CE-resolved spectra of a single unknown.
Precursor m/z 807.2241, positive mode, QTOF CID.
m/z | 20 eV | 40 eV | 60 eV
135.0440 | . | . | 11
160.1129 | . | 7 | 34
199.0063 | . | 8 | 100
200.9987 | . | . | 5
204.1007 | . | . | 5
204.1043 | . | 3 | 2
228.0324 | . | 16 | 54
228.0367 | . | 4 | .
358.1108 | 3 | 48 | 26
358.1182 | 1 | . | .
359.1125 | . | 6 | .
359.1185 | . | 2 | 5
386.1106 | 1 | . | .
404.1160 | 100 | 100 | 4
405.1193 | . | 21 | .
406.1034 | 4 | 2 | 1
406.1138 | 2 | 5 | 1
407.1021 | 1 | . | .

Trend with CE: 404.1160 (C20H22NO6S+) dominant early, 199.0063 (C8H7O4S+) dominant late.
Ion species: [2M+H]+
Key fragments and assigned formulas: 404.1160 C20H22NO6S+; 358.1108 C19H20NO4S+; 228.0324 C9H10NO4S+; 199.0063 C8H7O4S+; 160.1129 C11H14N+; 135.0440 C8H7O2+
Neutral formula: C20H21NO6S
Which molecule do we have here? 1-(2,3-dihydro-1,4-benzodioxine-6-sulfonyl)-4-phenylpiperidine-4-carboxylic acid
SMILES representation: O=C(O)C1(c2ccccc2)CCN(S(=O)(=O)c2ccc3c(c2)OCCO3)CC1
